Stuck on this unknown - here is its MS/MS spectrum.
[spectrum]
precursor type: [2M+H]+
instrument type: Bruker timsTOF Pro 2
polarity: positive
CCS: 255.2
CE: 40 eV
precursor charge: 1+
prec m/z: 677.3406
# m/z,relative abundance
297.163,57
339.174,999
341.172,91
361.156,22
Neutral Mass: 338.1664
Precursor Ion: C34H53N4O6S2+
Fragments: 339.174 C17H27N2O3S+, 297.163 C15H25N2O2S+
Formula: C17H26N2O3S
Rdbe: 6
Groups: amide, sulfonamide, benzene ring, pyrrolidine
Smiles: CC(=O)N1CCC(CN(C)S(=O)(=O)c2ccccc2C(C)C)C1
